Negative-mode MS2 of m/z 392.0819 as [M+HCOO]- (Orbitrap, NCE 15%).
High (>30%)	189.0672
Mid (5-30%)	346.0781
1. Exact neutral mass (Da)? 347.0837
2. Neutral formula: C17H15ClFN3O2
3. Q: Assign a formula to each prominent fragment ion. 346.0781 C17H14ClFN3O2-; 189.0672 C10H9N2O2-
4. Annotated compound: EiM08-09420
5. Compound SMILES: O=C(NCc1cccnc1)C1CC(=O)N(c2ccc(Cl)c(F)c2)C1
